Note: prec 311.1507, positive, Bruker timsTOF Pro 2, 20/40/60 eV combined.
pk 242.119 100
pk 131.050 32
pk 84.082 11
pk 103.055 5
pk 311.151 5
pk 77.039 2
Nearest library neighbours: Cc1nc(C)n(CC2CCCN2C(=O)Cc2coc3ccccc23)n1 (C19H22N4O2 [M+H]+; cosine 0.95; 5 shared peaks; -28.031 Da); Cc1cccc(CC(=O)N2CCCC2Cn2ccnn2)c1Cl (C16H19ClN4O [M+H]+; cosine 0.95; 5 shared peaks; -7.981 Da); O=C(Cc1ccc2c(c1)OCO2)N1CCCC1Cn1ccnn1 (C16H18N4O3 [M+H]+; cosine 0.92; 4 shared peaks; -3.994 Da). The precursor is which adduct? [M+H]+. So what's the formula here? C17H18N4O2. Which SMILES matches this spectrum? O=C(Cc1coc2ccccc12)N1CCCC1Cn1cncn1.
